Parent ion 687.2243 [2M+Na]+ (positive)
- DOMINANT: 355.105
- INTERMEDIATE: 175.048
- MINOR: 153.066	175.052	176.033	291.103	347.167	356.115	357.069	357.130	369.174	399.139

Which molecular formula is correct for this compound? C17H17FN2O4. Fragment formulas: 175.048 C7H8N2NaO2+. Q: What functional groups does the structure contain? carboxylic acid; amide; benzene ring; aryl fluoride. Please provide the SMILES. c1ccc(F)cc1C(C)(CC(=O)O)NC(=O)c1cc(C2CC2)on1. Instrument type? Bruker timsTOF Pro 2. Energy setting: 40 eV. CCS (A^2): 258.3.
